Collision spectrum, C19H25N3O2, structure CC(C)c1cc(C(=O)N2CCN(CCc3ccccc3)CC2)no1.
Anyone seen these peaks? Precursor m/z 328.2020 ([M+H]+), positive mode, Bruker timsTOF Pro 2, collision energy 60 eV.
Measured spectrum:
Intense, >30%	77.0392 [C6H5+], 79.0546 [C6H7+], 103.0550 [C8H7+], 105.0705 [C8H9+]
Moderate, 5-30%	137.0715 [C7H9N2O+], 138.0557 [C7H8NO2+]
CCS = 186.3
